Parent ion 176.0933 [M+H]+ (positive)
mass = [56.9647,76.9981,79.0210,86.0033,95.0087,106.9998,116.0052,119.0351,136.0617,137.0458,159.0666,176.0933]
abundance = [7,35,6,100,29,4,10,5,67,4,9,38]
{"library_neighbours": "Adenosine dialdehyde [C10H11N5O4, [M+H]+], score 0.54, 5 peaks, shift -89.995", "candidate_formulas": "C8H9N5 (+1.3 ppm)", "formula": "C8H9N5", "class": "Imidazopyrimidines / Purines and purine derivatives", "name": "(Z)-9-Propenyladenine", "smiles": "CC=Cn1cnc2c(N)ncnc21", "instrument": "Orbitrap ID-X", "collision_energy": "45% (normalized)"}
